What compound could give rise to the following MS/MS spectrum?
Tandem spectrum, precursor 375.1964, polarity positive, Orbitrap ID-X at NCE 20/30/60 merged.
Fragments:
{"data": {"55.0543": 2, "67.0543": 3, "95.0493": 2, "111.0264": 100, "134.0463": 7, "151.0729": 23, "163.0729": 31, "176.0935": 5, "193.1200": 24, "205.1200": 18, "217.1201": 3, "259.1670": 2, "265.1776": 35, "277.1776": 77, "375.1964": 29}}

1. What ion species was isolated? [M+H]+
2. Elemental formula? C18H26N6OS
3. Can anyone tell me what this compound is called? GV-58
4. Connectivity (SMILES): c12nc(NC(CC)CO)nc(NCc3ccc(C)s3)c1ncn2CCC
